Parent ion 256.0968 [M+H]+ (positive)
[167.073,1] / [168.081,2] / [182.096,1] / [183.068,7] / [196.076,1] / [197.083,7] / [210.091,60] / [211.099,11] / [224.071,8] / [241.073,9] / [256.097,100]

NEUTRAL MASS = 255.0895
CANDIDATE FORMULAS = C15H13NO3 (-0.1 ppm), C7H15ClFN5O2 (-1.2 ppm), C10H16F3NOS (-3.7 ppm); 12 CHNOPSFCl formulas within 5 ppm
FORMULA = C15H13NO3
RDBE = 10
CLASS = Organoheterocyclic compounds > Benzopyrans > 1-benzopyrans
SMILES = CC(C(=O)O)c1ccc2c(c1)Cc1cccnc1O2
NAME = pranoprofen
INSTRUMENT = Orbitrap ID-X
COLLISION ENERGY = merged NCE 20/60
